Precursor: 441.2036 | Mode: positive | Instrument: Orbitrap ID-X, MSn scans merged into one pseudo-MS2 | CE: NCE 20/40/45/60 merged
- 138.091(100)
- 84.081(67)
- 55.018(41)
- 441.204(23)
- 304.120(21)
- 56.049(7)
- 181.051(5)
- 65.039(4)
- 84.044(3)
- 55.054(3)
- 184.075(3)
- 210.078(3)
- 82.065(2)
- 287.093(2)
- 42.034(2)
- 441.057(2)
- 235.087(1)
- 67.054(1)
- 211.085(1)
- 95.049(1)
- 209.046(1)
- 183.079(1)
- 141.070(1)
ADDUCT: [M+H]+
NEUTRAL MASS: 440.1961
FORMULA: C25H24N6O2
SMILES: c1nc(N)c2c(-c3ccc(Oc4ccccc4)cc3)nn(C3CCCN(C(=O)C=C)C3)c2n1
NAME: Ibrutinib
